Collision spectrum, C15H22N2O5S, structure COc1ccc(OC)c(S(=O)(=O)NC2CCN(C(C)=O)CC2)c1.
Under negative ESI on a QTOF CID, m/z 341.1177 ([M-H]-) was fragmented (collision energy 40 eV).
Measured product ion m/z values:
92.0274 8 C6H4O-; 108.0207 9; 122.0397 4; 123.0081 59; 138.0321 20; 171.9849 57; 299.1068 100 C13H19N2O4S-; 341.1159 13 C15H21N2O5S-
CCS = 181.0
